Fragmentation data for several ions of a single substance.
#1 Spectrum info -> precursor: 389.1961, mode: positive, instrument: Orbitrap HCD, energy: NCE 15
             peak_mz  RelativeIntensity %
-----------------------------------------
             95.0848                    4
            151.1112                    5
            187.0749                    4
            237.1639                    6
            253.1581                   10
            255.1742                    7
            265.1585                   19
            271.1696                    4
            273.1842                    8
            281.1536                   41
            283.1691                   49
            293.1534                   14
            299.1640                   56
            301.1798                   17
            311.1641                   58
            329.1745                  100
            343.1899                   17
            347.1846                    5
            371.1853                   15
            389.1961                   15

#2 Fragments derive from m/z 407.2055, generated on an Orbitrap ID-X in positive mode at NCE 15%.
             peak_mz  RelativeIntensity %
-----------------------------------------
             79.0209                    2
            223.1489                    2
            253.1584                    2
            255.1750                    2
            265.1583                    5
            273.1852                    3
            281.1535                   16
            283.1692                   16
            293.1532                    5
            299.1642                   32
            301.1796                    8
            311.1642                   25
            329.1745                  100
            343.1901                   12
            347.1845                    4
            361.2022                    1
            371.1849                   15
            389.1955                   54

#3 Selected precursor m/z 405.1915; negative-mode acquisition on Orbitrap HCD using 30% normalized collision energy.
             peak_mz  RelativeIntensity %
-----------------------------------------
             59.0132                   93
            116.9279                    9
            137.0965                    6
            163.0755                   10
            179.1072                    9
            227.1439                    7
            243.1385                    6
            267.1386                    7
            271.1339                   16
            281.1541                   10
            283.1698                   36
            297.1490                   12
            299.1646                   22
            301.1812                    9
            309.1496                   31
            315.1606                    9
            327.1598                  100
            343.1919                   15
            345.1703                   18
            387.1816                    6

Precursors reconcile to 406.1994 from 389.1961 as [M+H-H2O]+; 406.1982 from 407.2055 as [M+H]+; 406.1988 from 405.1915 as [M-H]-.
FORMULA: C22H30O7
FRAGMENTS: from the [M+H]+ precursor, 389.1955 C22H29O6+, 329.1745 C20H25O4+, 311.1642 C20H23O3+, 299.1642 C19H23O3+, 283.1692 C19H23O2+
CLASS: Lipids and lipid-like molecules / Prenol lipids
NP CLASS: Terpenoids > Diterpenoids > Kaurane and Phyllocladane diterpenoids
NAME: Lasiokaurin
SMILES: C=C1C(=O)C23C(O)C1CCC2C12COC3(O)C(O)C1C(C)(C)CCC2OC(C)=O
REPORTED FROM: Isodon longitubus, Isodon rugosus, Isodon rubescens, Isodon serra and others
